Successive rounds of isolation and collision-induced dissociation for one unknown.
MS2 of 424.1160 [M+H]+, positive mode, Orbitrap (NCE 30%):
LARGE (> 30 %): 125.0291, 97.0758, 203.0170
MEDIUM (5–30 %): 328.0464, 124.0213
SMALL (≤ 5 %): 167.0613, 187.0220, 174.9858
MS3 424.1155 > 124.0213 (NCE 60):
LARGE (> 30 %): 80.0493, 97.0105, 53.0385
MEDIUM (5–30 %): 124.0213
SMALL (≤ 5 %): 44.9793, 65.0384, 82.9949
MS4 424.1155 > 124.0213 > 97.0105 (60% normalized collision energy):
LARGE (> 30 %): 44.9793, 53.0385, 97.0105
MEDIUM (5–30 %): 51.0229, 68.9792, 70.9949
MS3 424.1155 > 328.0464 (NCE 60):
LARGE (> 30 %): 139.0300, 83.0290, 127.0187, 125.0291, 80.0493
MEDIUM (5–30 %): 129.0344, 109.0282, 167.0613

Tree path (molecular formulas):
C19H23FN3O3S2+ -(C13H17FN2O3S)-> C6H6NS+ -(CHN)-> C5H5S+
FORMULA: C19H22FN3O3S2
SMILES: CCOc1ccc(S(=O)(=O)NCC(c2ccsc2)n2nc(C)cc2C)cc1F
